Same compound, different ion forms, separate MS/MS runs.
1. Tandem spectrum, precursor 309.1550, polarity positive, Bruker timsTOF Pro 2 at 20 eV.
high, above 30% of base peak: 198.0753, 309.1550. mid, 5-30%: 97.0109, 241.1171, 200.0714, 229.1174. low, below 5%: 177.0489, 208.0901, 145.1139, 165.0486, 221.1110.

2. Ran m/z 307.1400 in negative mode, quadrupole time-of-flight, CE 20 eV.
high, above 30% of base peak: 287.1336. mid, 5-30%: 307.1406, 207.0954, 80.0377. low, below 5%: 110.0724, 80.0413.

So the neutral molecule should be 308.1477 from 309.1550 as [M+H]+; 308.1473 from 307.1400 as [M-H]-.
Formula	C15H21FN4S
Fragments	from the [M+H]+ precursor, 241.1171 C12H18FN2S+, 229.1174 C11H18FN2S+, 198.0753 C10H13FNS+, 97.0109 C5H5S+
Smiles	CN(Cc1ncc[nH]1)CC1CC(F)CN1Cc1cccs1
